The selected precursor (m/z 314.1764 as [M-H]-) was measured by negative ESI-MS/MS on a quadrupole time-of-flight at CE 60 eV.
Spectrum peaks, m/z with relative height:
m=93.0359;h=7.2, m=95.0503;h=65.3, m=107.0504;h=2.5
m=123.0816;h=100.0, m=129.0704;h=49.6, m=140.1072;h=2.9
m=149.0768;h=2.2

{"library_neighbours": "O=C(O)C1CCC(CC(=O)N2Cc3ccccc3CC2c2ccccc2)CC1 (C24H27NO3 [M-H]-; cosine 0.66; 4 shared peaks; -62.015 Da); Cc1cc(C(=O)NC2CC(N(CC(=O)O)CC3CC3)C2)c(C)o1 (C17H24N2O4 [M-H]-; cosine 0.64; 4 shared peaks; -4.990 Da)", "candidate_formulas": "C19H25NO3 (+0.7 ppm), C14H26ClN5O (+3.5 ppm), C9H26FN7O2S (-5.1 ppm), C13H27F2NO5 (-6.5 ppm), C16H29NO3S (-10.0 ppm); 19 CHNOPSFCl formulas within 10 ppm", "formula": "C19H25NO3", "precursor_ion": "C19H24NO3-", "smiles": "c1(C)ccc2c(c1)C(NC(=O)CC1CCC(C(=O)O)CC1)CC2"}
